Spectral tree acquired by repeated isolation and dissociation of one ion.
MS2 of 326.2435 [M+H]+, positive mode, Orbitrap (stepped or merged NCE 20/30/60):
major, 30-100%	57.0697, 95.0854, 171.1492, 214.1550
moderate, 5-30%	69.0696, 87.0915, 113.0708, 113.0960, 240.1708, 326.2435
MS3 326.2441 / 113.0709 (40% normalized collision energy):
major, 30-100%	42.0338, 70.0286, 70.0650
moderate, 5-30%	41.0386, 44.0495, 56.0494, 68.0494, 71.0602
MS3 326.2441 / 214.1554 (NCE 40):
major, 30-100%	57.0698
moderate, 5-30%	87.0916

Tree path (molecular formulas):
C17H32N3O3+, minus C12H23NO2 gives C5H9N2O+
C17H32N3O3+, minus C7H12O gives C10H20N3O2+
{"formula": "C17H31N3O3", "smiles": "O1CCC(NC(=O)N2CCN(C(=O)C(C)(C)C)CC2)CC1(C)C"}
